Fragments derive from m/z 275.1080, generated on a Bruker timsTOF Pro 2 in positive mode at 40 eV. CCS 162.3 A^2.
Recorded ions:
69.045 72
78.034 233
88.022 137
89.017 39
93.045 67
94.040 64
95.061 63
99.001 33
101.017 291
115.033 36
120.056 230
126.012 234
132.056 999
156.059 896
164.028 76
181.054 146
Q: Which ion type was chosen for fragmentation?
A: [M+H]+
Q: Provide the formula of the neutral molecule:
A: C12H14N6S
Q: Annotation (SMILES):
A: CCc1nsc(N(C)Cc2nnc3ccccn23)n1
